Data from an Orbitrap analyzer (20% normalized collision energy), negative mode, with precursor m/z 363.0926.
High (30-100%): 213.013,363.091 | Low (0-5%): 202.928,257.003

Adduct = [M-H]-
Neutral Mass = 364.1010
Formula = C16H14F6N2O
Fragments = 213.013 C8H3F6-
Smiles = O=C(NCCCn1cccc1)c1cc(C(F)(F)F)cc(C(F)(F)F)c1
